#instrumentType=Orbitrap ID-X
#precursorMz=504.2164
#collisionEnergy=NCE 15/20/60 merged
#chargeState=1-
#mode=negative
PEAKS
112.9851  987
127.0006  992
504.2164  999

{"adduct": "[M+Cl]-", "formula": "C28H31N5O2"}
